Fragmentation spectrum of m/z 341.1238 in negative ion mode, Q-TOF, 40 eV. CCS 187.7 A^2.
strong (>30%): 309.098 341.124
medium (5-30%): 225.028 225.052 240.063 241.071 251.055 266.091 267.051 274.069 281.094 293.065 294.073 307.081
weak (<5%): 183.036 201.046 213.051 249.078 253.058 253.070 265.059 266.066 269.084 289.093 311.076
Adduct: [M-H]-
Formula: C15H17F3N4O2
Smiles: COC(C)(C)C(=O)Nc1cc(-c2n[nH]c(C)n2)cc(C(F)(F)F)c1
